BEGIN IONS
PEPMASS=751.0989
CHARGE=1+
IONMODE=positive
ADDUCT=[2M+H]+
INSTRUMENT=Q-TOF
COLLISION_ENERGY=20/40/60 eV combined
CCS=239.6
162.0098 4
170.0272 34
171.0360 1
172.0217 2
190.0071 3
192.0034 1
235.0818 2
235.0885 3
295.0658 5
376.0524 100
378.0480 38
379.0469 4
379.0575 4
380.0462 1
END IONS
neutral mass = 375.0444
formula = C17H14ClN3O3S
fragments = 170.0272 C7H8NO2S+
smiles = NS(=O)(=O)c1cccc(CNC(=O)c2cc(Cl)c3ccccc3n2)c1
